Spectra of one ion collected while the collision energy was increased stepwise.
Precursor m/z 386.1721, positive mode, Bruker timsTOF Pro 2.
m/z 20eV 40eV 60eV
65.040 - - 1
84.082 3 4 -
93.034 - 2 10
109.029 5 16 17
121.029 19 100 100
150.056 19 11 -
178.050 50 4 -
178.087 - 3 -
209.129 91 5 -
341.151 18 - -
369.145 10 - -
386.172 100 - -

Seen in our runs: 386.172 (C20H24N3O5+) tops the low-energy scan, 121.029 (C7H5O2+) tops the high-energy scan.
Note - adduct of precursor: [M+H]+
Fragment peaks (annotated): 341.151 C19H21N2O4+, 209.129 C11H17N2O2+, 178.050 C9H8NO3+, 150.056 C8H8NO2+, 121.029 C7H5O2+, 109.029 C6H5O2+
Formula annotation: C20H23N3O5
Which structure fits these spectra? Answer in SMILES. Cc1occc1C(=O)NC1CCN(C(=O)c2ccccc2OCC(N)=O)CC1
